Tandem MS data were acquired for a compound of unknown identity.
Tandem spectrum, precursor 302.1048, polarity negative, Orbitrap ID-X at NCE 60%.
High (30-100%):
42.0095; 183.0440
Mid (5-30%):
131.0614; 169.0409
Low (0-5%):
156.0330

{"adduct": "[M-H]-", "formula": "C17H13N5O", "rdbe": "14", "groups": "benzene ring; pyridine", "smiles": "Cc1ccc(-n2nnnc2-c2c[nH]c3ccccc3c2=O)cc1"}
